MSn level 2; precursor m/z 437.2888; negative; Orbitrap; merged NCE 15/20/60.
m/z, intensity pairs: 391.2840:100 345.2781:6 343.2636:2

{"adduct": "[M+HCOO]-", "formula": "C24H40O4", "neutral_losses": "CH2O2 (formic acid from the adduct) to 391.2840", "class": "Lipids and lipid-like molecules > Steroids and steroid derivatives > Bile acids, alcohols and derivatives", "np_class": "Terpenoids / Steroids", "smiles": "CC(CCC(=O)O)C1CCC2C3CCC4CC(O)CCC4(C)C3CC(O)C12C", "name": "Deoxycholic acid", "reported_from": "Homo sapiens"}
